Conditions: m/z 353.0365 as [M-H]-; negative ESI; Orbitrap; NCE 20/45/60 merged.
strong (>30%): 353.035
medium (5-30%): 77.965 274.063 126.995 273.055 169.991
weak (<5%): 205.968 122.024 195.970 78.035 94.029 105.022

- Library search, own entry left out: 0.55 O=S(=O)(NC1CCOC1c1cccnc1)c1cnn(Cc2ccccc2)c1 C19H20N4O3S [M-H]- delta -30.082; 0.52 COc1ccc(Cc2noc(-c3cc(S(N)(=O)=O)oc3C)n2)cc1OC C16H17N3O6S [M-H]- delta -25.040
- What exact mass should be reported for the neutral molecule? 354.0441
- Which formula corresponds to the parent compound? C15H15ClN2O4S
- Precursor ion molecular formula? C15H14ClN2O4S-
- Label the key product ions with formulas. 274.063 C15H13ClNO2-; 273.055 C15H12ClNO2-; 169.991 C6H4NO3S-; 126.995 C6H4ClO-; 77.965 NO2S-
- Which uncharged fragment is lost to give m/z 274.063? HNO2S
- Which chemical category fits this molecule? Benzene and substituted derivatives / Anilides
- Substructure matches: amide, phenol, sulfonamide, benzene ring, aryl chloride
- Proposed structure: Clc1cc(O)c(C(=O)Nc2c(C)cccc2C)cc1S(N)(=O)=O
- Any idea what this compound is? Xipamide
